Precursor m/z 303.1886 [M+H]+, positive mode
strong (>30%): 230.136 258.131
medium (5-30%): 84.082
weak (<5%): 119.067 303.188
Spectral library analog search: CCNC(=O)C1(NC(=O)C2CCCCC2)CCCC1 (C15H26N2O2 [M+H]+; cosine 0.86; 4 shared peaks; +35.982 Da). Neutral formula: C15H24F2N2O2. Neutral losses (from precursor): C2H7N (dimethylamine or ethylamine) to 258.131. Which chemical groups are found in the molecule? amide. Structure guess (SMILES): N(CC)C(=O)C1(NC(=O)C2CCC(F)(F)CC2)CCCC1. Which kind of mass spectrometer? Bruker timsTOF Pro 2. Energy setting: 20 eV. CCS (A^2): 170.8.
